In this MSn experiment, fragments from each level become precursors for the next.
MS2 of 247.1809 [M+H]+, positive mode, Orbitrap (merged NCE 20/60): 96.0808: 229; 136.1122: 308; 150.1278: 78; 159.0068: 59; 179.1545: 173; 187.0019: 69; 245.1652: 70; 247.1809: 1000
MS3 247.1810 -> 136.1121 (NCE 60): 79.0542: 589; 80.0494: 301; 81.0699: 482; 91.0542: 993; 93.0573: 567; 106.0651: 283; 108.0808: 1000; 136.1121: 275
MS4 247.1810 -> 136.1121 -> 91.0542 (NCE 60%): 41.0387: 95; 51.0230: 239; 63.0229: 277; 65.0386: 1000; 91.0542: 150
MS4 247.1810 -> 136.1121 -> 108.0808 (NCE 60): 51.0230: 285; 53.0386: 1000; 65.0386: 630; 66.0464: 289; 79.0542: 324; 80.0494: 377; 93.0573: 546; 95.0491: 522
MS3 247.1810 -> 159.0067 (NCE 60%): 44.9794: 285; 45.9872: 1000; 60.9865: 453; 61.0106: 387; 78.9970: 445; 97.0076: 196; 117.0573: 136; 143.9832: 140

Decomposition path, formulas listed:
C15H23N2O+ -(C6H9NO)-> C9H14N+ -(C2H7N)-> C7H7+
C15H23N2O+ -(C6H9NO)-> C9H14N+ -(C2H4)-> C7H10N+
{"formula": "C15H22N2O", "class": "Alkaloids and derivatives > Lupin alkaloids > Matrine alkaloids", "smiles": "O=C1C=CCC2C3CCCN4CCCC(CN12)C34", "name": "Sophocarpine"}
